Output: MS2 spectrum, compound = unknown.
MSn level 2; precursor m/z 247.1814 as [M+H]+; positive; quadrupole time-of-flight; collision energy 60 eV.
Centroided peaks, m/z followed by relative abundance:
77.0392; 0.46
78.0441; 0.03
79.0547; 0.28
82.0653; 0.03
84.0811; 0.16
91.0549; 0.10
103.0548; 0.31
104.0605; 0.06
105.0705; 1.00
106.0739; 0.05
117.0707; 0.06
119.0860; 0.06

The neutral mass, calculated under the [M+H]+ assumption, is 247.1814 - 1.0073 = 246.1741 Da.
6 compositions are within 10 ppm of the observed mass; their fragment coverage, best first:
C15H22N2O +3.7 ppm, 95%
C8H19FN8 +10.0 ppm, 23%
C12H23FN2O2 -0.9 ppm, 9%
C12H26N2OS -10.0 ppm, 7%
C13H27O2P -3.0 ppm, 0%
Formula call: C15H22N2O | +3.7 ppm | RDBE 6
With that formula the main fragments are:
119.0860 C9H11+, loss of C6H12N2O
117.0707 C9H9+, loss of C6H14N2O
105.0705 C8H9+, loss of C7H14N2O
103.0548 C8H7+, loss of C7H16N2O
91.0549 C7H7+, loss of C8H16N2O; benzyl/tropylium
84.0811 C5H10N+, loss of C10H13NO
79.0547 C6H7+, loss of C9H16N2O
77.0392 C6H5+, loss of C9H18N2O; phenyl
Pieces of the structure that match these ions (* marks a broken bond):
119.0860 *CCc1ccccc1C
117.0707 *CCc1ccccc1C
105.0705 *Cc1ccccc1C
103.0548 *Cc1ccccc1C
Annotated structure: 1-[2-(aminomethyl)pyrrolidin-1-yl]-3-(2-methylphenyl)propan-1-one (C15H22N2O), Cc1ccccc1CCC(=O)N1CCCC1CN
